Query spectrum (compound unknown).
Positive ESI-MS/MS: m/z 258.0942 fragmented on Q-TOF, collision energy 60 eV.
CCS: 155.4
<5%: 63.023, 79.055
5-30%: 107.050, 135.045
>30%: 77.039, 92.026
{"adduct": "[M+H]+", "precursor_ion": "C12H14F2NO3+", "formula": "C12H13F2NO3", "rdbe": "6", "smiles": "COc1cccc(C(=O)N2CC(OC(F)F)C2)c1", "name": "3-(difluoromethoxy)-1-(3-methoxybenzoyl)azetidine"}
